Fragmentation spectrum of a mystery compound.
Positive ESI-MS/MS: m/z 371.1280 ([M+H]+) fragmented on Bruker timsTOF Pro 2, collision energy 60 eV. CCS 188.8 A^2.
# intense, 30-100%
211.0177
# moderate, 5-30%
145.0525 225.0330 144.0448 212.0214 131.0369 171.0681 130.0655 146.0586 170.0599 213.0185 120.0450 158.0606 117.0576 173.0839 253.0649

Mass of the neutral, [M+H]+ basis: 371.1280 - 1.0073 = 370.1207 Da
Accurate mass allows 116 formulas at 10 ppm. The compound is C16H22N2O6S (+2.3 ppm, 7 rings plus double bonds).
Consistent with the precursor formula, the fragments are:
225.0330 C9H9N2O3S+, loss of C7H14O3
173.0839 C11H11NO+, loss of C5H12NO5S
170.0599 C11H8NO+, loss of C5H15NO5S
158.0606 C10H8NO+, loss of C6H15NO5S
145.0525 C9H7NO+, loss of C7H16NO5S
144.0448 C9H6NO+, loss of C7H17NO5S
131.0369 C8H5NO+, loss of C8H18NO5S
120.0450 C7H6NO+, loss of C9H17NO5S
117.0576 C8H7N+, loss of C8H16NO6S
Compound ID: 2-{7-ethyl-2,6-dioxa-9-azaspiro[4.5]decan-9-yl}-5-sulfamoylbenzoic acid; molecular formula C16H22N2O6S; SMILES CCC1CN(c2ccc(S(N)(=O)=O)cc2C(=O)O)CC2(CCOC2)O1
